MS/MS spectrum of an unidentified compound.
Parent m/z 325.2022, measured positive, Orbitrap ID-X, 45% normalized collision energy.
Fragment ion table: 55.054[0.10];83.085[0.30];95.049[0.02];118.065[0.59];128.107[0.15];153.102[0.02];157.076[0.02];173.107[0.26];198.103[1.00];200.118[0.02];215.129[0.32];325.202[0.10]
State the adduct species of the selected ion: [M+H]+. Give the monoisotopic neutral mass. 324.1950. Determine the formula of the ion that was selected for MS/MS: C19H25N4O+. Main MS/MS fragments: 215.129 C12H15N4+; 198.103 C12H12N3+; 173.107 C11H13N2+; 128.107 C7H14NO+; 83.085 C6H11+. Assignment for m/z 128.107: C7H14NO+. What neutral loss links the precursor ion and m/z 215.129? C7H10O. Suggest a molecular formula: C19H24N4O. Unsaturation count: 10. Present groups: amide; benzene ring; pyrazole. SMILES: Cc1nn(-c2ccccc2)c(C)c1C=NNC(=O)C1CCCCC1. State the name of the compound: N'-[(3,5-dimethyl-1-phenyl-1H-pyrazol-4-yl)methylene]cyclohexanecarbohydrazide.
